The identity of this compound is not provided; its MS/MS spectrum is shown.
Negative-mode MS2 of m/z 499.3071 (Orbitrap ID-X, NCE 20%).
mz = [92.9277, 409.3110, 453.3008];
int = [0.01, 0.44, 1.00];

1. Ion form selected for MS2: [M+HCOO]-
2. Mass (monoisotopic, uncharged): 454.3083
3. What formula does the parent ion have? C30H43O6-
4. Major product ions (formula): 453.3008 C29H41O4-, 409.3110 C28H41O2-
5. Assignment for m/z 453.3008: C29H41O4-
6. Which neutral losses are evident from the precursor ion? CH2O2 (formic acid from the adduct) to 453.3008
7. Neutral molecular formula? C29H42O4
8. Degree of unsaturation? 9
9. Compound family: Lipids and lipid-like molecules > Steroids and steroid derivatives
10. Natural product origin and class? Terpenoids / Steroids / Ergostane steroids
11. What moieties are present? carboxylic acid, ketone, steroid-type tetracycle
12. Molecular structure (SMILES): C=C(CCC(C)C1CCC2C3=C(C(=O)CC21C)C1(C)CCC(=O)C(C)C1CC3)C(C)C(=O)O
13. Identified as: Antcin A
14. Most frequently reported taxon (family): Polyporaceae
